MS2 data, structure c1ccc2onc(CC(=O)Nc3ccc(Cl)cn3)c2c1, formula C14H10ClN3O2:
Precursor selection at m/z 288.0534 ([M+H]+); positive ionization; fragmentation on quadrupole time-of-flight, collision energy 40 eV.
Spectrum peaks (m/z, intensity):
77.0386   20 C6H5+, 104.0499   20 C7H6N+, 111.9952   23 C5H3ClN+, 129.0220   100 C5H6ClN2+, 132.0451   62 C8H6NO+, 155.0007   11 C6H4ClN2O+, 160.0398   23 C9H6NO2+.
